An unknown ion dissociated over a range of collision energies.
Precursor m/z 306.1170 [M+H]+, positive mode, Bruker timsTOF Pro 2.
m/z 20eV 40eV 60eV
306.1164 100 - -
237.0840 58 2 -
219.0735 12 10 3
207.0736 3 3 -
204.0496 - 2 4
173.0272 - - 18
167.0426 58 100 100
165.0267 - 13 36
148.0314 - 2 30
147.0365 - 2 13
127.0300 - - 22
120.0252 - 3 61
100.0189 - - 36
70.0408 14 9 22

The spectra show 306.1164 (C14H14F2N5O+) as the strongest signal at low energy, with 167.0426 (C8H5F2N2+) taking its place at high energy.
Which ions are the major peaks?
237.0840 C12H11F2N2O+; 219.0735 C12H9F2N2+; 167.0426 C8H5F2N2+; 165.0267 C8H3F2N2+; 70.0408 C2H4N3+
What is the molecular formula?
C14H13F2N5O
2D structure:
N#Cc1cc(F)c(N2CCC(O)(Cn3ccnn3)C2)c(F)c1
